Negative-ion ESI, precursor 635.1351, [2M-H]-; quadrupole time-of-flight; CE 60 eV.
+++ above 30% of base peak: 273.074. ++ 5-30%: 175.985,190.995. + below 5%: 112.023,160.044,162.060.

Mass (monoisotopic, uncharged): 318.0708. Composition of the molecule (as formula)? C12H18N2O4S2. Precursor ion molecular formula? C24H35N4O8S4-. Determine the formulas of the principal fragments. 273.074 C11H17N2O2S2-; 190.995 C5H7N2O2S2-; 175.985 C5H6NO2S2-; 160.044 C6H10NO2S-; 112.023 C5H6NS-. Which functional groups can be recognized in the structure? carboxylic acid, sulfonamide, pyrrolidine, thiazole. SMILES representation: CCC1C(C(=O)O)CCN1S(=O)(=O)c1sc(C)nc1C. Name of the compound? 1-[(2,4-dimethyl-1,3-thiazol-5-yl)sulfonyl]-2-ethylpyrrolidine-3-carboxylic acid.
